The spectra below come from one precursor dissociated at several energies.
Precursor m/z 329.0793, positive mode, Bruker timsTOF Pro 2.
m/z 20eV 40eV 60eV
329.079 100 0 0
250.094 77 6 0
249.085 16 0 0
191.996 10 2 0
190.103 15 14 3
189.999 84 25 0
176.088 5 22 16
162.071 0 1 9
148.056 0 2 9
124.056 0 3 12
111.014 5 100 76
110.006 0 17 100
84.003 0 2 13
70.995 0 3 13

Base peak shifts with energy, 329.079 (C14H18FN2O2S2+) first, then 110.006 (C5H4NS+) at the top of the ramp.
{"adduct": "[M+H]+", "fragments": "250.094 C13H15FN2S+, 249.085 C13H14FN2S+, 189.999 C6H8NO2S2+, 124.056 C7H7FN+, 111.014 C5H5NS+, 110.006 C5H4NS+", "formula": "C14H17FN2O2S2", "smiles": "CCN(Cc1csc(CS(C)(=O)=O)n1)c1cccc(F)c1"}
